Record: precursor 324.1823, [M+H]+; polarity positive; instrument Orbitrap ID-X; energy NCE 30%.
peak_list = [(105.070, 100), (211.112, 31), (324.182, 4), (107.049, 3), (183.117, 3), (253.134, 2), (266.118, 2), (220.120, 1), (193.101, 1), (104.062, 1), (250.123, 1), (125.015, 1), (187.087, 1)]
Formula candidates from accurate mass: C10H23ClFN9 (+0.4 ppm), C18H21N5O (+1.3 ppm), C10H25N7O3S (+3.3 ppm), C17H26ClN3O (-4.4 ppm); 10 CHNOPSFCl formulas within 5 ppm. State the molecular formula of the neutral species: C18H21N5O. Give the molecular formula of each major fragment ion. 211.112 C15H15O+; 105.070 C8H9+. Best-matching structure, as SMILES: CCn1nnnc1NCc1cccc(OCc2ccc(C)cc2)c1. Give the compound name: N-(1-ethyl-1H-tetraazol-5-yl)-N-{3-[(4-methylbenzyl)oxy]benzyl}amine.
